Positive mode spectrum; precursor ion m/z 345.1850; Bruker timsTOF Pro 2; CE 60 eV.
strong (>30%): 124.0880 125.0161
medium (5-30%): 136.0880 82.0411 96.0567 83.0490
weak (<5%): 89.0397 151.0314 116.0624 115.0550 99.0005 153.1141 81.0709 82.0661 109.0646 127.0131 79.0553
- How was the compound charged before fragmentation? [M+H]+
- How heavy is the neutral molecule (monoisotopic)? 344.1768
- Elemental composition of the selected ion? C19H26ClN4+
- Label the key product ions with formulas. 125.0161 C7H6Cl+; 124.0880 C6H10N3+; 96.0567 C4H6N3+; 83.0490 C3H5N3+; 82.0411 C3H4N3+
- Which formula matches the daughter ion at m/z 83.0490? C3H5N3+
- Which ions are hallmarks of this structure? 125.0161 = chlorobenzyl
- Candidate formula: C19H25ClN4
- Does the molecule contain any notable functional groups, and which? secondary amine; benzene ring; aryl chloride
- Compound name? [(3-chlorophenyl)(cyclopentyl)methyl]({5H,6H,7H,8H-[1,2,4]triazolo[4,3-a]pyridin-3-yl}methyl)amine
- SMILES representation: Clc1cccc(C(NCc2nnc3n2CCCC3)C2CCCC2)c1
